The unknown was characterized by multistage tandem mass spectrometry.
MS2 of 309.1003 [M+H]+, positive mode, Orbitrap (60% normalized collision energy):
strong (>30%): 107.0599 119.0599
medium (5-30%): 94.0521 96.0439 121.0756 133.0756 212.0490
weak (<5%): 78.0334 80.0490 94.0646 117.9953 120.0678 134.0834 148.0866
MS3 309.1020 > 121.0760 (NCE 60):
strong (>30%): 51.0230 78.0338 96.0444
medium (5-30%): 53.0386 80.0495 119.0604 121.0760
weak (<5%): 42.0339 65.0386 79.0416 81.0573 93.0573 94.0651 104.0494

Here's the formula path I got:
C13H17N4O3S+ -(C6H8N2O3S)-> C7H9N2+
formula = C13H16N4O3S
smiles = Cc1noc(C)c1S(=O)(=O)NC1CN(c2ccccn2)C1
